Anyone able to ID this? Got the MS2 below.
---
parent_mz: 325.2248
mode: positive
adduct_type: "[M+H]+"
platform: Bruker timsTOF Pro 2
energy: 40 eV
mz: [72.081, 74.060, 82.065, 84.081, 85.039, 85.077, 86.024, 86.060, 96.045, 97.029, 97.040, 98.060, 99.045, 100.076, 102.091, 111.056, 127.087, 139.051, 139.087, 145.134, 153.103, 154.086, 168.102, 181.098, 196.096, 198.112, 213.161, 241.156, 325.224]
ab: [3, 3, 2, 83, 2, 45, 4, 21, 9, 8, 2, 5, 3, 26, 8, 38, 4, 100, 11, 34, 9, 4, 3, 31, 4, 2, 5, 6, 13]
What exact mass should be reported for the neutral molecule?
324.2161
Give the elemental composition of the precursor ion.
C16H29N4O3+
Which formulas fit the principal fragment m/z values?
145.134 C7H17N2O+; 139.051 C6H7N2O2+; 111.056 C5H7N2O+; 85.077 C4H9N2+; 84.081 C5H10N+
Formula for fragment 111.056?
C5H7N2O+
Seeing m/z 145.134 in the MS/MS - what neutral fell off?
C9H12N2O2
Informative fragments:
100.076 = methylene-morpholinium
What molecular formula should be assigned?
C16H28N4O3
Rings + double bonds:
5
Predicted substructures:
amide, tertiary amine, morpholine
Deduced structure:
CCCc1noc(CCCC(=O)N2CCOC(CN(C)C)C2)n1
